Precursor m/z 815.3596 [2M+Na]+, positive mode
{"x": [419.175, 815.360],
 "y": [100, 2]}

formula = C23H25FN2O3
instrument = Bruker timsTOF Pro 2
collision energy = 20 eV
ccs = 269.2
